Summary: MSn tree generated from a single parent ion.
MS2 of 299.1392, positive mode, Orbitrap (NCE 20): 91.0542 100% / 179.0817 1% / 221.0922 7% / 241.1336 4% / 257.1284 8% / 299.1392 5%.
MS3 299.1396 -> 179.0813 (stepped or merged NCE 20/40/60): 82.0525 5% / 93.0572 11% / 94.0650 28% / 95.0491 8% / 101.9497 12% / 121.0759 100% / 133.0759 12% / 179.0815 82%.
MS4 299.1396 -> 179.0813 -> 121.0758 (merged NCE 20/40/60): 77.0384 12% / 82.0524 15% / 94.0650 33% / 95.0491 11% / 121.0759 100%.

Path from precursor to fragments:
C17H19N2O3+ -(C8H8O)-> C9H11N2O2+ -(C2H2O2)-> C7H9N2+
- Which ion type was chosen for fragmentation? [M+H]+
- Which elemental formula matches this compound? C17H18N2O3
- Candidate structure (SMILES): CC(=O)Nc1ccc(NC(=O)COCc2ccccc2)cc1
